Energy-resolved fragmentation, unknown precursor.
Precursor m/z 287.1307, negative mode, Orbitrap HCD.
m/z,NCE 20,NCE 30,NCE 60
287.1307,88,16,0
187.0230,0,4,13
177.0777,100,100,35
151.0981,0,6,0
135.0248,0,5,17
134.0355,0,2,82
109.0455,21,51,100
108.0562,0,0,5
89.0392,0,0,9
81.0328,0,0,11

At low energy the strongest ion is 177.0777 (C8H9N4O-), but at high energy 109.0455 (C7H6F-) outgrows it.
Which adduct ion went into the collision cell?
[M-H]-
Which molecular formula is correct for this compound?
C15H17FN4O
Give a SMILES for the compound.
O=C(Cc1cccc(F)c1)Nc1cn[nH]c1C1CCNC1
